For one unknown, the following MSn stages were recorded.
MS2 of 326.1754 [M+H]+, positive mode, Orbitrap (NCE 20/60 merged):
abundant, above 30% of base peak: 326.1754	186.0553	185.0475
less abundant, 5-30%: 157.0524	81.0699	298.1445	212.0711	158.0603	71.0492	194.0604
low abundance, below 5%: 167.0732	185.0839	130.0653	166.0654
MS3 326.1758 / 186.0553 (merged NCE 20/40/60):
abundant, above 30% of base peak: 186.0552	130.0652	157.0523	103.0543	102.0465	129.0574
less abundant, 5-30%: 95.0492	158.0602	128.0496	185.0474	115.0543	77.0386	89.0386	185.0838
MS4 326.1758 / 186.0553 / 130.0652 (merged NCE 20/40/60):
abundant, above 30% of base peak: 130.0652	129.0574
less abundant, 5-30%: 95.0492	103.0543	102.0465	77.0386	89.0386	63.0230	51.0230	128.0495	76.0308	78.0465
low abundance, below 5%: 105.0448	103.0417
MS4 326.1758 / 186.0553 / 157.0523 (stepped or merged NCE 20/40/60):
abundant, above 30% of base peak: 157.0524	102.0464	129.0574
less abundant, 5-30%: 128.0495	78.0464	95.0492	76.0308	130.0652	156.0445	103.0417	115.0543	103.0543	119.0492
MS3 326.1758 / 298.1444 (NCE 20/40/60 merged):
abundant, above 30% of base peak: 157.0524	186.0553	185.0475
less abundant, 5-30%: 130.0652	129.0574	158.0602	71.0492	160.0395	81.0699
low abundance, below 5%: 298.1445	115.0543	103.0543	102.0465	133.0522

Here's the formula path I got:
C20H24NO3+, minus C9H16O gives C11H8NO2+, minus C2O2 gives C9H8N+
C20H24NO3+, minus C9H16O gives C11H8NO2+, minus CHO gives C10H7NO+
C20H24NO3+, minus C2H4 gives C18H20NO3+
Best-fit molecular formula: C20H23NO3
Translate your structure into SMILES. COC1CCC(C(=O)c2ccc3nc4c(cc3c2)CCCO4)CC1
